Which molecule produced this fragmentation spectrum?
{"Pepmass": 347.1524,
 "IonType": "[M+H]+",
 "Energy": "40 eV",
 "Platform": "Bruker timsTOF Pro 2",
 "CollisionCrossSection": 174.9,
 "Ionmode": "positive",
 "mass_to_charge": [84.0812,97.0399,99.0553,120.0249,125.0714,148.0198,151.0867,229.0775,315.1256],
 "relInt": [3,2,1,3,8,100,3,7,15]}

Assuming [M+H]+, what neutral mass results? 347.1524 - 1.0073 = 346.1451 Da.
We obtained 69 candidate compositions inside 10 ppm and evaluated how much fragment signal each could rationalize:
C10H19FN10OS +0.9 ppm, 100%
C17H19FN4O3 +2.9 ppm, 100%
C17H28ClO3P -3.9 ppm, 90%
Tied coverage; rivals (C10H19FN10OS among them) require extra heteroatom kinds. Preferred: C17H19FN4O3, +2.9 ppm, RDBE 10.
Proposed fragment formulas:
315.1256 C16H16FN4O2+, loss of methanol (CH4O)
229.0775 C13H10FN2O+, loss of C4H10N2O2
151.0867 C8H11N2O+, loss of C9H9FN2O2
148.0198 C8H3FNO+, loss of C9H17N3O2
125.0714 C6H9N2O+, loss of C11H11FN2O2
120.0249 C7H3FN+, loss of C10H17N3O3
Matched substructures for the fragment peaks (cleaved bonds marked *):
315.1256 *CCN1C(=O)NC2CN(C(=O)c3ccc(F)c(C#N)c3)CCC21
229.0775 *C1CCN(C(=O)c2ccc(F)c(C#N)c2)CC1*
148.0198 *C(=O)c1ccc(F)c(C#N)c1
120.0249 *c1ccc(F)c(C#N)c1
Identified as 5-[(3aR,7aS)-1-(2-methoxyethyl)-2-oxo-octahydro-1H-imidazo[4,5-c]pyridine-5-carbonyl]-2-fluorobenzonitrile (C17H19FN4O3); SMILES: COCCN1C(=O)NC2CN(C(=O)c3ccc(F)c(C#N)c3)CCC21
